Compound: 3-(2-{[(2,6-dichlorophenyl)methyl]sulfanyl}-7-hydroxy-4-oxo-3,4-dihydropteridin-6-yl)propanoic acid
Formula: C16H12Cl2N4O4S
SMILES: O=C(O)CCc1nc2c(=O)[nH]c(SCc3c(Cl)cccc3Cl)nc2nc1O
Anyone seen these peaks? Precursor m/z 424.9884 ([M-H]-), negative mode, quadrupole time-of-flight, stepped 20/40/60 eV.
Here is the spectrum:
Product m/z	Relative [%]	annotation
222.022	100
424.989	64	C16H11Cl2N4O4S-
380.999	42	C15H11Cl2N4O2S-
221.015	37
345.023	22	C15H10ClN4O2S-
389.012	8	C16H10ClN4O4S-
311.035	8
191.058	3	C8H7N4O2-
235.048	3	C9H7N4O4-
193.990	3
165.995	3
148.052	2
Ion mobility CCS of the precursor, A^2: 196.6
